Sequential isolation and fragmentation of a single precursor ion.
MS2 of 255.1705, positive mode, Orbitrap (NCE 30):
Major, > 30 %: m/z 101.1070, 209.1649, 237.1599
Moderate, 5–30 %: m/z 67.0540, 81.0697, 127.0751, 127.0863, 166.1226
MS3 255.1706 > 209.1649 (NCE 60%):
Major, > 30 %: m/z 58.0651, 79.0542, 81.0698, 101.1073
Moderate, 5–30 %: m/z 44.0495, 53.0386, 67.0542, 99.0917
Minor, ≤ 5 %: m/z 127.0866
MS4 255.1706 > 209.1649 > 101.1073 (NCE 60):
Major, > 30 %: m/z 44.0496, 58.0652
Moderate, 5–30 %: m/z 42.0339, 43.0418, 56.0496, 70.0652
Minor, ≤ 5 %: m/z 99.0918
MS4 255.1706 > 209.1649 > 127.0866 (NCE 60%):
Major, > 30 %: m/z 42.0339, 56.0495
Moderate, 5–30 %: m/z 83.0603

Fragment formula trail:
C13H23N2O3+ -(CH2O2)-> C12H21N2O+ -(C7H8O)-> C5H13N2+
C13H23N2O3+ -(CH2O2)-> C12H21N2O+ -(C6H10)-> C6H11N2O+
Adduct: [M+H]+
Formula: C13H22N2O3
Smiles: CN1CCN(C(=O)CC2(C(=O)O)CCCC2)CC1
